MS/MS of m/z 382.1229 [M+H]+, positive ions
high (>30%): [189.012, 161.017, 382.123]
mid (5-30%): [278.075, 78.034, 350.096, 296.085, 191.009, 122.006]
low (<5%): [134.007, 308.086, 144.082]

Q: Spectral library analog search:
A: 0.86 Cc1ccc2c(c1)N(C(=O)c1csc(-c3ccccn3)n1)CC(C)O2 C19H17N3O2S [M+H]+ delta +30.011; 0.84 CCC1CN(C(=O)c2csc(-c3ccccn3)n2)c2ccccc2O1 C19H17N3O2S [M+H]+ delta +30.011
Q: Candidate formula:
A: C20H19N3O3S
Q: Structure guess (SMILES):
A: c1ccc(-c2nc(C(=O)N(CCC(=O)OC)c3ccccc3C)cs2)nc1
Q: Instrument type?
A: Bruker timsTOF Pro 2
Q: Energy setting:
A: 20/40/60 eV combined
Q: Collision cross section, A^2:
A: 188.6
